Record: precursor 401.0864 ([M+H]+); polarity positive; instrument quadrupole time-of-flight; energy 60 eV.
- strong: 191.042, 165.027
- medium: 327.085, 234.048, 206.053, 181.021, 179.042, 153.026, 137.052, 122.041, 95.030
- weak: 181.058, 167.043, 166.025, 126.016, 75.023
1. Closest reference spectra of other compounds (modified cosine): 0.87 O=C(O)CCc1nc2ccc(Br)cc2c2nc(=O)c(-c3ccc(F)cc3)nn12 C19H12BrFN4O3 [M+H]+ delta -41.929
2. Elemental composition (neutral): C19H11F3N4O3
3. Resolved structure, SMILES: O=C(O)CCc1nc2cc(F)c(F)cc2c2nc(=O)c(-c3ccc(F)cc3)nn12
4. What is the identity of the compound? 3-[9,10-difluoro-3-(4-fluorophenyl)-2-oxo-2H-[1,2,4]triazino[2,3-c]quinazolin-6-yl]propanoic acid
